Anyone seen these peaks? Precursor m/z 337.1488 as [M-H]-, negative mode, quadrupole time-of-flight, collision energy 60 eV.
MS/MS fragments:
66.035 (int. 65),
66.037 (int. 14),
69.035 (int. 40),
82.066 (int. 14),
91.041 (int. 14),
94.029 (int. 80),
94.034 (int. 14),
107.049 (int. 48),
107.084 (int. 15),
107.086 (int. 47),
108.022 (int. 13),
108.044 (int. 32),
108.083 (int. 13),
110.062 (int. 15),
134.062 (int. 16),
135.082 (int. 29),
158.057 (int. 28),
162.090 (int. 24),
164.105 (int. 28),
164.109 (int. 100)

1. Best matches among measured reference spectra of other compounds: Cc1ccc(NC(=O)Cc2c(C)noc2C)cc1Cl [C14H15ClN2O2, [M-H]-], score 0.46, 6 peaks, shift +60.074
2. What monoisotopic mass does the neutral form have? 338.1554
3. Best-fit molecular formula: C16H20F2N4O2
4. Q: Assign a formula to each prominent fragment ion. 107.086 C8H11-; 107.049 C7H7O-; 94.029 C5H4NO-; 69.035 C4H5O-; 66.035 C4H4N-
5. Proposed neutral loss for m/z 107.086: C8H8F2N4O2
6. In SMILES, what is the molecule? O=C(Nc1cnn(CC(F)F)c1)N1CCCCCC1c1ccco1
